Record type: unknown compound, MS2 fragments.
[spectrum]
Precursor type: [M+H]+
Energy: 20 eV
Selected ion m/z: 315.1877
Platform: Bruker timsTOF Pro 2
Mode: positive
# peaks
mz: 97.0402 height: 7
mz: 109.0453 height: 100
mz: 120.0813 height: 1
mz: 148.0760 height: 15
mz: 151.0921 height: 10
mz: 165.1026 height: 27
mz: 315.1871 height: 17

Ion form [M+H]+; neutral M computed as 315.1877 - 1.0073 = 314.1804.
Elemental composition C19H23FN2O (+3.1 ppm, RDBE 9), picked from 23 formulas within 10 ppm.
Fragment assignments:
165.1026 C9H13N2O+, loss of C10H11F
151.0921 C10H12F+, loss of C9H12N2O
148.0760 C9H10NO+, loss of C10H14FN
109.0453 C7H6F+, loss of C12H18N2O; fluorobenzyl
97.0402 C4H5N2O+, loss of C15H19F
Answer: C19H23FN2O, CCC(Cc1ccc(F)cc1)NC(=O)C1(C#N)CC12CCCC2
